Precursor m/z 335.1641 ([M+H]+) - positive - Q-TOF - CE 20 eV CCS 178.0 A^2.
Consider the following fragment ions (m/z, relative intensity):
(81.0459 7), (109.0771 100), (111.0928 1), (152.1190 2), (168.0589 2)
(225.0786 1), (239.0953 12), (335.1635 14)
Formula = C17H23ClN4O
Smiles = CCn1nccc1CN(C)CC(=O)NCCc1ccc(Cl)cc1
